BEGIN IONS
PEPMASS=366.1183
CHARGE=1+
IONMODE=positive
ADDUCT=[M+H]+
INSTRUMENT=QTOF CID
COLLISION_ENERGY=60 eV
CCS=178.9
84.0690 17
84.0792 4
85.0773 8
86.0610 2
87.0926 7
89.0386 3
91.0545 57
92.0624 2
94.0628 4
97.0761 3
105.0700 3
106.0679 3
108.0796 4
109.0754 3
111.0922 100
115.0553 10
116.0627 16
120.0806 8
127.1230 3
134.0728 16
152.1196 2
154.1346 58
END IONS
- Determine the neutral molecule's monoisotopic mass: 365.1103
- Annotated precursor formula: C17H25BrN3O+
- Main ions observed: 154.1346 C8H16N3+, 111.0922 C6H11N2+, 84.0690 C4H8N2+
- Formula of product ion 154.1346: C8H16N3+
- Which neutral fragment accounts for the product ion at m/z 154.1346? C9H9BrO
- Which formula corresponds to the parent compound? C17H24BrN3O
- Rings/DBs: 7
- Identify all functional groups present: alcohol; tertiary amine; nitrile; benzene ring; piperazine; aryl bromide
- Structure, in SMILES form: CC(CO)(c1ccc(Br)cc1)N1CCN(CCCC#N)CC1
- Name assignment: 4-{4-[2-(4-bromophenyl)-1-hydroxypropan-2-yl]piperazin-1-yl}butanenitrile
